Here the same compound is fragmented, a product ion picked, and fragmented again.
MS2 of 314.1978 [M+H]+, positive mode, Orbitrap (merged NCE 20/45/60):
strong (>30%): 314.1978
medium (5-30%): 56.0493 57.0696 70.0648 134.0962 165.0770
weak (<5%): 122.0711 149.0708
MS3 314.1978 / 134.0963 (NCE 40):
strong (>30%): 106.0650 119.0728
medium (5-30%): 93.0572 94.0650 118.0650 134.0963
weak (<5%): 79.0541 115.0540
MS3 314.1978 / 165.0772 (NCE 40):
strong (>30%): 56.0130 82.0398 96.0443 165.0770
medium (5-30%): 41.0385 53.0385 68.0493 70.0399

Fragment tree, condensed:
C17H24N5O+, minus C8H12N4O gives C9H12N+
C17H24N5O+, minus C10H15N gives C7H9N4O+
1. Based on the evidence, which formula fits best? C17H23N5O
2. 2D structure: c1cc(NC(=O)N2CC(Cn3ccnn3)C2)ccc1C(C)(C)C
